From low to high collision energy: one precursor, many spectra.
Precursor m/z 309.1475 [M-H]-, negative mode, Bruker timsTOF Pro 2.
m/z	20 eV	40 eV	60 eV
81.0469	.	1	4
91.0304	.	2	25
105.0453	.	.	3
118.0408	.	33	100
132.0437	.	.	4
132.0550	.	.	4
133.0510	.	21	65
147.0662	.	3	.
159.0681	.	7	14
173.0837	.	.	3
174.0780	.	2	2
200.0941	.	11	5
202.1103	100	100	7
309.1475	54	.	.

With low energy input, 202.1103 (C10H12N5-) is the prominent product ion; with high energy input, 118.0408 (C6H4N3-) is.
Formula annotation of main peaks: 202.1103 C10H12N5-; 200.0941 C10H10N5-; 159.0681 C8H7N4-; 133.0510 C6H5N4-; 118.0408 C6H4N3-; 91.0304 C5H3N2-
Proposed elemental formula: C16H18N6O
Any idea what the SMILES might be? Cc1[nH]ccc1C(=O)N1CCC(Nc2ccc3nccn3n2)C1
